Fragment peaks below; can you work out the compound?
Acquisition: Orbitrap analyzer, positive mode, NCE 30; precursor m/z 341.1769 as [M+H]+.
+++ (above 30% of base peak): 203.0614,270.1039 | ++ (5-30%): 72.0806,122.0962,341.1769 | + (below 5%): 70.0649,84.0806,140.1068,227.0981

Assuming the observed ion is [M+H]+, M is 341.1769 - 1.0073 = 340.1696 Da.
Of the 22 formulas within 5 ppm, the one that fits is C19H21FN4O (-0.9 ppm, RDBE 11).
Fragment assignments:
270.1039 C15H13FN3O+, loss of pyrrolidine (C4H9N)
203.0614 C11H8FN2O+, loss of C8H14N2
122.0962 C8H12N+, loss of C11H10FN3O
72.0806 C4H10N+, loss of C15H12FN3O
70.0649 C4H8N+, loss of C15H14FN3O; pyrrolinium (proline/pyrrolidine immonium)
Observed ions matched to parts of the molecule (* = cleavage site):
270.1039 *CC#CCNC(=O)c1cc(-c2ccc(F)cc2)nn1C
203.0614 *C(=O)c1cc(-c2ccc(F)cc2)nn1C
122.0962 *CC#CCN1CCCC1
72.0806 *N1CCCC1
ID: Cn1nc(-c2ccc(F)cc2)cc1C(=O)NCC#CCN1CCCC1  FORMULA: C19H21FN4O
